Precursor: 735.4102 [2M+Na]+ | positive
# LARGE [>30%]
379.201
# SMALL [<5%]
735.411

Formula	C21H28N2O3
Instrument	Bruker timsTOF Pro 2
Collision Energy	20 eV
Ccs	292.4
